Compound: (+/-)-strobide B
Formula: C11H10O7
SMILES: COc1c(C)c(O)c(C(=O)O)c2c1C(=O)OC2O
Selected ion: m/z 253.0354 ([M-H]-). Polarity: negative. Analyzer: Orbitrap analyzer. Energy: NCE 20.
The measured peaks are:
135.045	106	C8H7O2-
165.055	999	C9H9O3-
181.050	88	C9H9O4-
191.035	44	C10H7O4-
209.045	131	C10H9O5-
253.034	396	C11H9O7-
